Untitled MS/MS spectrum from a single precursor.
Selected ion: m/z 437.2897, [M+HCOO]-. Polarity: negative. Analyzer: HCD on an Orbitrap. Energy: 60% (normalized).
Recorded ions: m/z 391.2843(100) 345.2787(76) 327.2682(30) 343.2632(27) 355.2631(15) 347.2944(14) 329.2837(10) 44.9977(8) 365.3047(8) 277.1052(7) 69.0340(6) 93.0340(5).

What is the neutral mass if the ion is [M+HCOO]-? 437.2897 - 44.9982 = 392.2915 Da.
Candidates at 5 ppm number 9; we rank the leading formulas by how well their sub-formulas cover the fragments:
C24H40O4 -3.0 ppm, 93%
C17H40N6O2S -4.7 ppm, 83%
C25H41FS +0.5 ppm, 62%
C18H41N4O3P -0.3 ppm, 58%
With C24H40O4, the peak at m/z 327.2682 becomes C23H35O-; with C17H40N6O2S it stays unassigned.
Most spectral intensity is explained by C24H40O4; it sits at -3.0 ppm with RDBE 5.
Formulas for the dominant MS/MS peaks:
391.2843 C24H39O4-, loss of formic acid from the adduct (CH2O2)
365.3047 C23H41O3-, loss of C2O3
355.2631 C24H35O2-, loss of CH6O4
347.2944 C23H39O2-, loss of C2H2O4
345.2787 C23H37O2-, loss of C2H4O4
343.2632 C23H35O2-, loss of C2H6O4
329.2837 C23H37O-, loss of C2H4O5
327.2682 C23H35O-, loss of C2H6O5
44.9977 CHO2-, loss of C24H40O4
The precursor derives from Deoxycholic acid (C24H40O4), SMILES CC(CCC(=O)O)C1CCC2C3CCC4CC(O)CCC4(C)C3CC(O)C12C.
NP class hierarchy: Terpenoids; Steroids; Cholane steroids
